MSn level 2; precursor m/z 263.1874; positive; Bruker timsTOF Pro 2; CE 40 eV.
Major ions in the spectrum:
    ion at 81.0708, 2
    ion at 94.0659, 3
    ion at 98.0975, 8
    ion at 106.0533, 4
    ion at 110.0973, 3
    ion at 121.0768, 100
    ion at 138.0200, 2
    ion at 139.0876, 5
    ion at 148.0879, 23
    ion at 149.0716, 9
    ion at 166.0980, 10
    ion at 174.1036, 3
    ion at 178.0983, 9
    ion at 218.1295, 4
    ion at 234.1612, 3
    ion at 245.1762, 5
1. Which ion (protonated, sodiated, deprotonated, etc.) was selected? [M+H]+
2. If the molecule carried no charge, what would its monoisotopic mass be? 262.1794
3. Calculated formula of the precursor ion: C14H23N4O+
4. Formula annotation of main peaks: 245.1762 C14H21N4+; 178.0983 C9H12N3O+; 166.0980 C8H12N3O+; 149.0716 C8H9N2O+; 148.0879 C8H10N3+; 139.0876 C7H11N2O+; 121.0768 C7H9N2+; 98.0975 C6H12N+
5. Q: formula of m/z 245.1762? C14H21N4+
6. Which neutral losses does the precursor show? H2O (water) to 245.1762
7. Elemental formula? C14H22N4O
8. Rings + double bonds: 6
9. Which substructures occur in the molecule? amide, secondary amine, aniline nitrogen, pyridine, pyrrolidine
10. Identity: 4-(dimethylamino)-N-(2,2-dimethylpyrrolidin-3-yl)pyridine-2-carboxamide
11. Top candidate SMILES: n1ccc(N(C)C)cc1C(=O)NC1CCNC1(C)C
